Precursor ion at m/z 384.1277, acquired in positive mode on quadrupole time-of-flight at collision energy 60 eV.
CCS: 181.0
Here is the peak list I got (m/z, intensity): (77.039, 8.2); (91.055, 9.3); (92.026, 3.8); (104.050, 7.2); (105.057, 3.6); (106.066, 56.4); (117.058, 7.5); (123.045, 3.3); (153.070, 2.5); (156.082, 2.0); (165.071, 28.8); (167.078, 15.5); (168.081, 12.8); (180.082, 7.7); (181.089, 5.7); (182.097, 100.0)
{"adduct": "[M+H]+", "formula": "C21H21NO4S", "smiles": "C(c1ccccc1)c1ccccc1NS(=O)(=O)c1cc(OC)ccc1OC", "name": "N-(2-benzylphenyl)-2,5-dimethoxybenzene-1-sulfonamide"}
